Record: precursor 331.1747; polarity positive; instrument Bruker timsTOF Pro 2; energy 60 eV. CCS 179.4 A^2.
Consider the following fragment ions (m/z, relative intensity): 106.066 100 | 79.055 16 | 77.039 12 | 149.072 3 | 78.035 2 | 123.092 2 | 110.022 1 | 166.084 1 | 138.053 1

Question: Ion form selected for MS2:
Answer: [M+H]+
Question: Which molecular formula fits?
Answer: C15H21F3N4O
Question: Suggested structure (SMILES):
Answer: Cc1cccnc1CNC(=O)NC1CCN(CC(F)(F)F)CC1
Question: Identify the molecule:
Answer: 3-[(3-methylpyridin-2-yl)methyl]-1-[1-(2,2,2-trifluoroethyl)piperidin-4-yl]urea
